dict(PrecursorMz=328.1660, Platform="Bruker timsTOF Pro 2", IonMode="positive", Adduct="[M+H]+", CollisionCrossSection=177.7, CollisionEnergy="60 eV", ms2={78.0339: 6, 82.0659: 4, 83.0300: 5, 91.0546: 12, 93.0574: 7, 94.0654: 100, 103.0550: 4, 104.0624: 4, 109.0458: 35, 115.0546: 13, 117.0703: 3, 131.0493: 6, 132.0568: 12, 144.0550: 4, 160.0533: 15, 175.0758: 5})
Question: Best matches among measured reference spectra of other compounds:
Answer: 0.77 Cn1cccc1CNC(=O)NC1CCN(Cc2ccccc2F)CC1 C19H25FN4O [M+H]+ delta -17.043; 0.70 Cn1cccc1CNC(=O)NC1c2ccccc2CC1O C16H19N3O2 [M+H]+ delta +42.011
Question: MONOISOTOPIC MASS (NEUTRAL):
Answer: 327.1583
Question: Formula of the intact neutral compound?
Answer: C18H21N3O3
Question: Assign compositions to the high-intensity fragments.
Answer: 132.0568 C7H6N3+, 115.0546 C9H7+, 94.0654 C6H8N+, 93.0574 C6H7N+, 91.0546 C7H7+
Question: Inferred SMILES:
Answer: COc1cccc2cc(C(C)NC(=O)NCc3cccn3C)oc12
Question: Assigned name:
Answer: 3-[1-(7-methoxy-1-benzofuran-2-yl)ethyl]-1-[(1-methyl-1H-pyrrol-2-yl)methyl]urea
